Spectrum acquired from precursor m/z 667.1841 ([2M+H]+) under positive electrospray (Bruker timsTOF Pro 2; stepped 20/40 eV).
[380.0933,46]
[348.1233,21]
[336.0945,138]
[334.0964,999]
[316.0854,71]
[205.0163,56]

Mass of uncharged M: 333.0880. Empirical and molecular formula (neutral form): C16H16ClN3O3. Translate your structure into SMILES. O=C(O)C1CCCN(C(=O)c2cc(-c3ccccc3Cl)[nH]n2)C1.
